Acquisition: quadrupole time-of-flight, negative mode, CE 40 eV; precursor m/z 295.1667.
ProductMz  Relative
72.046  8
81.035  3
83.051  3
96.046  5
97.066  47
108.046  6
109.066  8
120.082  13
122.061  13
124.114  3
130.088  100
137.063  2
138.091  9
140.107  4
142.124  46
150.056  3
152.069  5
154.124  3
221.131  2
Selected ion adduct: [M-H]-
What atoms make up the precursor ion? C15H23N2O4-
Assign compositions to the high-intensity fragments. 142.124 C8H16NO-; 138.091 C8H12NO-; 130.088 C6H12NO2-; 122.061 C7H8NO-; 120.082 C8H10N-; 109.066 C7H9O-; 97.066 C6H9O-; 72.046 C3H6NO-
Name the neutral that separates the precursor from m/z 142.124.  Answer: C7H7NO3
Which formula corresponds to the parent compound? C15H24N2O4
double_bond_equivalents: 5
What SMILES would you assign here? CCC(C)C(NC(=O)C(C)Cc1c(C)noc1C)C(=O)O
